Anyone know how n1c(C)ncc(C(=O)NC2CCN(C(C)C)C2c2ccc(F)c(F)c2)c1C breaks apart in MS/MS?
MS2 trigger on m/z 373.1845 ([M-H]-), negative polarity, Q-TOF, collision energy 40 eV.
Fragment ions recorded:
Product m/z  abundance  assignment
107.062  100  C6H7N2-
113.020  34  C6H3F2-
176.083  8  C9H10N3O-
188.082  3  C10H10N3O-
189.090  4  C10H11N3O-
222.110  5  C13H14F2N-
265.116  10  C14H15F2N2O-
373.185  13  C20H23F2N4O-
CCS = 191.6
